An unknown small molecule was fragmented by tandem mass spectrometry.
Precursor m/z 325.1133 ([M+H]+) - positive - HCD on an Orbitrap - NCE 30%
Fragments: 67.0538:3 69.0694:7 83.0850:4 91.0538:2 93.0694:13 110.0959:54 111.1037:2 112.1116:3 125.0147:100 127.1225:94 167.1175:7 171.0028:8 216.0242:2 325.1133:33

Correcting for [M+H]+, the parent compound comes out at 325.1133 - 1.0073 = 324.1060 Da.
Formula: C16H21ClN2OS, -0.9 ppm, RDBE 7 (one of 28 candidates at 5 ppm).
Top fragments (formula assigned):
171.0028 C8H8ClS+, loss of C8H14N2O
127.1225 C7H15N2+, loss of C9H7ClOS
125.0147 C7H6Cl+, loss of C9H16N2OS; chlorobenzyl
110.0959 C7H12N+, loss of C9H10ClNOS
93.0694 C7H9+, loss of C9H13ClN2OS
Substructure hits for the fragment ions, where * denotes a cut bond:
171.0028 *CSCc1ccccc1Cl
127.1225 *NN=C1CCCCCC1
125.0147 *Cc1ccccc1Cl
110.0959 *N=C1CCCCCC1
What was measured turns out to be C1CCCCCC1=NNC(=O)CSCc1ccccc1Cl, i.e. C16H21ClN2OS.
